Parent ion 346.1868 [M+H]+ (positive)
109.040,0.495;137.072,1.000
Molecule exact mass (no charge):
345.1801
Elemental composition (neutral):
C17H23N5O3
Top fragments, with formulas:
137.072 C7H9N2O+; 109.040 C5H5N2O+
What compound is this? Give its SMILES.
c1(C(=O)N2CCC3CCC32c2nnc(COC)o2)cnn(CC)c1C
Instrument:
Bruker timsTOF Pro 2
CE:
40 eV
Collision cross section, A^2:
244.8
